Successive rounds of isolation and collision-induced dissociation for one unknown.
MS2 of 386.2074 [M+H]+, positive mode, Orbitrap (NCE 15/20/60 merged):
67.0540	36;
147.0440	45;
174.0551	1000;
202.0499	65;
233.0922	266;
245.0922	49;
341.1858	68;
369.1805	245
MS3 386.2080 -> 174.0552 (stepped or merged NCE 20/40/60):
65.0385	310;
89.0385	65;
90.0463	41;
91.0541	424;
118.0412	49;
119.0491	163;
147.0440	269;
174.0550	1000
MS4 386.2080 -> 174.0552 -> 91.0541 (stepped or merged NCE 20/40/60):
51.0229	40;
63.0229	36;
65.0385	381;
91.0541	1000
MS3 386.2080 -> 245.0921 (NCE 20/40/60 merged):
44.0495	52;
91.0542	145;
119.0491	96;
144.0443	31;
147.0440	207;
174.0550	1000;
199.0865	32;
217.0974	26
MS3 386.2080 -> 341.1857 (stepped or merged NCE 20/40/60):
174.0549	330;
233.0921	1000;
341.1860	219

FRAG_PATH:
C21H28N3O4+ -(C11H20N2O2)-> C10H8NO2+ -(C3HNO2)-> C7H7+
C21H28N3O4+ -(C8H15NO)-> C13H13N2O3+
C21H28N3O4+ -(CH3NO)-> C20H25N2O3+
Q: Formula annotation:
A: C21H27N3O4
Q: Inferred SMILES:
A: C1CCCC(CCN(CC(N)=O)C(=O)CN2C(=O)c3ccc(C)cc3C2=O)C1
